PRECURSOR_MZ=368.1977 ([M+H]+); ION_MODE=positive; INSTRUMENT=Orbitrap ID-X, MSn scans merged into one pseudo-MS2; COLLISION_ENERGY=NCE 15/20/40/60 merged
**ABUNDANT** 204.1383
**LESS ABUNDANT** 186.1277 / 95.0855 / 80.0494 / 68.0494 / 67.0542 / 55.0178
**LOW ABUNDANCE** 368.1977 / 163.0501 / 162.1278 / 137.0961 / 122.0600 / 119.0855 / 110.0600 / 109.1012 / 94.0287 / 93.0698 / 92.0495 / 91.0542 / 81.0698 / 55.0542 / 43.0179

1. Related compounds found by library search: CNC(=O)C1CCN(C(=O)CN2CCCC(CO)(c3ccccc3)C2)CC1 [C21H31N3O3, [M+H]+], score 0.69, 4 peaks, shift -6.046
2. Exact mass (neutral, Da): 367.1896
3. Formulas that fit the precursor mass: C16H28F3N3OS (-0.3 ppm), C21H25N3O3 (+2.3 ppm), C15H27F2N3O5 (-4.0 ppm), C13H29N5O5S (+4.0 ppm), C19H22FN7 (-4.5 ppm); 25 CHNOPSFCl formulas within 5 ppm
4. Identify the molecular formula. C21H25N3O3
5. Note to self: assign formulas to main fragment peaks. 204.1383 C13H18NO+, 186.1277 C13H16N+, 122.0600 C7H8NO+, 95.0855 C7H11+, 91.0542 C7H7+, 80.0494 C5H6N+, 68.0494 C4H6N+, 67.0542 C5H7+
6. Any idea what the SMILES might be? O=C(CC1(Cn2cccc2)CCCCC1)Nc1ccc2c(c1)OCC(=O)N2
